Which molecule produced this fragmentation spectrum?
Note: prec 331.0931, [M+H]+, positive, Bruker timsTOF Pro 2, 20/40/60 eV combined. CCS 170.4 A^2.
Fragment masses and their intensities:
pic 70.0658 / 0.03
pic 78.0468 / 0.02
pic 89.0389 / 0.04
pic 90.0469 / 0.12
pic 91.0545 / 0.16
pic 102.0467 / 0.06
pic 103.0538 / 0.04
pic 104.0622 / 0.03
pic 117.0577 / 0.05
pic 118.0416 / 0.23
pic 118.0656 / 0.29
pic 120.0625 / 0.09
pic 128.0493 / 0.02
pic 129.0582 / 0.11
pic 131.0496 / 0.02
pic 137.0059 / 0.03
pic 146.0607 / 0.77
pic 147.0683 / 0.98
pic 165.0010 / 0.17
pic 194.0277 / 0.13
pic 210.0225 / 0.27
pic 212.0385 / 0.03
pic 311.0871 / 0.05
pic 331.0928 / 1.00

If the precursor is [M+H]+, then M = 331.0931 - 1.0073 = 330.0858 Da.
Accurate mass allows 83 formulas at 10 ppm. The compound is C14H16F2N2O3S (+2.6 ppm, 7 rings plus double bonds).
Main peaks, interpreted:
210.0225 C9H8NO3S+, loss of C5H9F2N
165.0010 C8H5O2S+, loss of C6H12F2N2O
147.0683 C9H9NO+, loss of C5H8F2NO2S
118.0656 C8H8N+, loss of C6H9F2NO3S
118.0416 C8H6O+, loss of C6H11F2N2O2S
Annotated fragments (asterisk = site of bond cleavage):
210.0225 *S(=O)(=O)c1ccc2c(c1)C(=O)NCC2
147.0683 *c1ccc2c(c1)C(=O)NCC2
Taken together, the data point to N-cyclopropyl-N-(2,2-difluoroethyl)-1-oxo-1,2,3,4-tetrahydroisoquinoline-7-sulfonamide (C14H16F2N2O3S; O=S(=O)(c1ccc2c(c1)C(=O)NCC2)N(CC(F)F)C1CC1).
